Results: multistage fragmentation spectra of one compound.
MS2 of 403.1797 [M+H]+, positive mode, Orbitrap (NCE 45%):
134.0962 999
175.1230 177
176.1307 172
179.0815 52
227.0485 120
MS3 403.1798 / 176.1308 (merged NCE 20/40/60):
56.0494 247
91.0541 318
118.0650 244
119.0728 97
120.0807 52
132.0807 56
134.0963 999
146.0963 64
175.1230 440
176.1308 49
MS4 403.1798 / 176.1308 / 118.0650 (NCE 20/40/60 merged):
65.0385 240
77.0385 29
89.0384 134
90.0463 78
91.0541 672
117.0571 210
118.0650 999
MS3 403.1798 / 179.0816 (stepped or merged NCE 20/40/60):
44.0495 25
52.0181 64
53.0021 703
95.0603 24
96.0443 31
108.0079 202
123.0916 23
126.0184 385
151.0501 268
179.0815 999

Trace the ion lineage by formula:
C20H27N4O3S+, minus C9H11N2O3S gives C11H16N2+, minus C3H8N gives C8H8N+
- Formula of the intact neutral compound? C20H26N4O3S
- Which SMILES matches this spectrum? Cc1ccccc1N1CCN(S(=O)(=O)c2cc3n(c2)CCCN(C)C3=O)CC1
- What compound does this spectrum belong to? 2-METHYL-8-{[4-(2-METHYLPHENYL)PIPERAZIN-1-YL]SULFONYL}-1H,2H,3H,4H,5H-PYRROLO[1,2-A][1,4]DIAZEPIN-1-ONE
